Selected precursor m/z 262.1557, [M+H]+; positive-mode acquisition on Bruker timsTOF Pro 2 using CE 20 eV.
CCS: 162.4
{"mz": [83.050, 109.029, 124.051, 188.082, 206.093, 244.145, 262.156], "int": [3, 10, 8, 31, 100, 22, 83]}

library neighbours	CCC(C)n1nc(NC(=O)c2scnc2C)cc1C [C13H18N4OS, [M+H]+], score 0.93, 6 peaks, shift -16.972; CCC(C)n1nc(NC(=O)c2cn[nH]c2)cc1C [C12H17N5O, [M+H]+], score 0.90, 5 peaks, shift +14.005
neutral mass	261.1477
formula	C14H19N3O2
fragments	244.145 C14H18N3O+; 206.093 C10H12N3O2+; 188.082 C10H10N3O+
groups	amide; furan; pyrazole
smiles	CCC(C)n1nc(NC(=O)c2ccoc2C)cc1C
